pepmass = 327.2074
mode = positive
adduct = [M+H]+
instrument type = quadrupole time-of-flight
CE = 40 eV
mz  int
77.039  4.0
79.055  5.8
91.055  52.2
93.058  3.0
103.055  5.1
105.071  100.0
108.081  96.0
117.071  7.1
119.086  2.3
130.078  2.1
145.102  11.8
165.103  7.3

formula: C20H26N2O2
smiles: O=C(CNC(c1ccccc1)C(C)(C)CO)Nc1cccc(C)c1
